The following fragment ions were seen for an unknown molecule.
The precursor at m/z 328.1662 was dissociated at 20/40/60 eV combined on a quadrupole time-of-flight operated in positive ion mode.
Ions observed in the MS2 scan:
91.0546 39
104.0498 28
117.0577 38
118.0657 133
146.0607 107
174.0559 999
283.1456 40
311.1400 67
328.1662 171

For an [M+H]+ ion, the uncharged species has mass 328.1662 - 1.0073 = 327.1589 Da.
Mass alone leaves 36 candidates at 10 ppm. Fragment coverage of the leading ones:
C18H21N3O3 +1.9 ppm, 100%
C13H22ClN7O +4.5 ppm, 97%
C12H22N7O2P +5.1 ppm, 97%
C11H18FN9O2 +6.6 ppm, 93%
Coverage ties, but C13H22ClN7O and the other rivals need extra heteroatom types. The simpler C18H21N3O3 is right (+1.9 ppm; RDBE 10).
Given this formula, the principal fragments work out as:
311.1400 C18H19N2O3+, loss of ammonia (H3N)
283.1456 C17H19N2O2+, loss of formamide (or NH3 + CO) (CH3NO)
174.0559 C10H8NO2+, loss of C8H14N2O
146.0607 C9H8NO+, loss of C9H14N2O2
118.0657 C8H8N+, loss of C10H14N2O3
117.0577 C8H7N+, loss of C10H15N2O3
91.0546 C7H7+, loss of C11H15N3O3; benzyl/tropylium
Record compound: rac-(3aR,6aR)-2-(2-oxo-1,2,3,4-tetrahydroquinoline-6-carbonyl)-octahydrocyclopenta[c]pyrrole-3a-carboxamide [C18H21N3O3] NC(=O)C12CCCC1CN(C(=O)c1ccc3c(c1)CCC(=O)N3)C2
